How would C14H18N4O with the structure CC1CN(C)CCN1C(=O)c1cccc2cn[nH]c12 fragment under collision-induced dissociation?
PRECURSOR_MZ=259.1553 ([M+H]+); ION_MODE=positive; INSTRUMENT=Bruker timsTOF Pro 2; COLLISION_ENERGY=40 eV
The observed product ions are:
Tall (30-100%): 117.0454, 145.0404 | Medium (5-30%): 90.0343
